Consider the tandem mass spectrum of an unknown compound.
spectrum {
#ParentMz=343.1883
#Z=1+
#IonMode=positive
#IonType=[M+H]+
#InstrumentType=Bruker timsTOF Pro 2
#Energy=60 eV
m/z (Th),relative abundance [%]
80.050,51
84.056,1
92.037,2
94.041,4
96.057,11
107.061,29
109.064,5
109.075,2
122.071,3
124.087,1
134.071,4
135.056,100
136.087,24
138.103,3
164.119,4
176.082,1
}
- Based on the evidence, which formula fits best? C17H22N6O2
- Can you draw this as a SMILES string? CCn1nccc1N1CCCC(NC(=O)c2ccc(NC)nc2)C1=O
- Name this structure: N-[1-(1-ethyl-1H-pyrazol-5-yl)-2-oxopiperidin-3-yl]-6-(methylamino)pyridine-3-carboxamide
